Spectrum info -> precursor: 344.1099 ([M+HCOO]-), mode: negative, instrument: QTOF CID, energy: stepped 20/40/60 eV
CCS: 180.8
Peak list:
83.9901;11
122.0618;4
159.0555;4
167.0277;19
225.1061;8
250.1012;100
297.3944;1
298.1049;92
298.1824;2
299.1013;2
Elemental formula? C13H21N3OS2. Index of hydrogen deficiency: 5. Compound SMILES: CCC(NC(=O)NCC1(SC)CCC1)c1nccs1.
